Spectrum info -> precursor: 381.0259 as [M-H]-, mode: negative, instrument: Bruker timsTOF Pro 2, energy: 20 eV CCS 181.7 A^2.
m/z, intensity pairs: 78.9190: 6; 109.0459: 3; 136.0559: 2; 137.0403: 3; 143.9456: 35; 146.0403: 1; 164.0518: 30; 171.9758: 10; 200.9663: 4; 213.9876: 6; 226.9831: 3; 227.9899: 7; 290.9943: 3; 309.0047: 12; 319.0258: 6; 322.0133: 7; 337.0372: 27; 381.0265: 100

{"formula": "C16H16BrFN2O3", "smiles": "CCn1cc(Br)cc1C(=O)N(CC(=O)O)Cc1ccc(F)cc1"}
